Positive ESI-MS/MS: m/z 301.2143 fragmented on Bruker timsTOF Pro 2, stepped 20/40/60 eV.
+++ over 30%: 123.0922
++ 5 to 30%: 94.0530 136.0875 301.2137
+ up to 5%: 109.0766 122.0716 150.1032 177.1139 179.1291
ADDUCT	[M+H]+
FORMULA	C16H24N6
SMILES	Cc1c(CN2CCN(c3ccnc(C)n3)CC2)c(C)nn1C
